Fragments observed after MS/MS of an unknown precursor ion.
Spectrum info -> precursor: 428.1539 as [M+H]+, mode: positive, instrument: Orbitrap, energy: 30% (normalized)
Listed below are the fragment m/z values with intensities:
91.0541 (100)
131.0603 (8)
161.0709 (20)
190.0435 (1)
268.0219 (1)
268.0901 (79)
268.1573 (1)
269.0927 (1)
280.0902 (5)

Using [M+H]+, the arithmetic 428.1539 - 1.0073 gives 427.1466 Da for M.
Formula: C24H21N5OS, -0.1 ppm, RDBE 17 (one of 92 candidates at 5 ppm).
Fragment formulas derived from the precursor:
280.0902 C16H14N3S+, loss of C8H8N2O
268.0901 C15H14N3S+, loss of C9H8N2O
161.0709 C9H9N2O+, loss of C15H13N3S
131.0603 C8H7N2+, loss of C16H15N3OS
91.0541 C7H7+, loss of C17H15N5OS; benzyl/tropylium
These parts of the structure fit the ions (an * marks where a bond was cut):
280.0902 *CSc1nnc(-c2ccccc2)n1Cc1ccccc1
268.0901 *Sc1nnc(-c2ccccc2)n1Cc1ccccc1
161.0709 *Cc1c(C)[nH]c(=O)c(C#N)c1C
91.0541 *Cc1ccccc1
Our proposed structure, Cc1[nH]c(=O)c(C#N)c(C)c1CSc1nnc(-c2ccccc2)n1Cc1ccccc1, matches the formula C24H21N5OS.
